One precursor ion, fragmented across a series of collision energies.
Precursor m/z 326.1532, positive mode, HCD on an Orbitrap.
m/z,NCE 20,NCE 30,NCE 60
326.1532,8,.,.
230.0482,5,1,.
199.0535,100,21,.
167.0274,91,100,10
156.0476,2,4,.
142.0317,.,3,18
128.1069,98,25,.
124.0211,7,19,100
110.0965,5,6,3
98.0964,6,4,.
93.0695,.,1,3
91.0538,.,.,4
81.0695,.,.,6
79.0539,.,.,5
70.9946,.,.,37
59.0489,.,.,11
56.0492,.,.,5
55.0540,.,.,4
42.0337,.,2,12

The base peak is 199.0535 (C8H11N2O2S+) when the collision energy is low and 124.0211 (C6H6NS+) when it is high.
Question: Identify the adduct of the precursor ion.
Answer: [M+H]+
Question: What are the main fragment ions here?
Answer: 199.0535 C8H11N2O2S+, 167.0274 C7H7N2OS+, 142.0317 C6H8NOS+, 128.1069 C7H14NO+, 124.0211 C6H6NS+, 59.0489 C3H7O+, 42.0337 C2H4N+
Question: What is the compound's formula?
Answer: C15H23N3O3S
Question: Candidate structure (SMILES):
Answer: COC(C)c1nc(CNC(=O)N2CCC3(CCO3)CC2)cs1
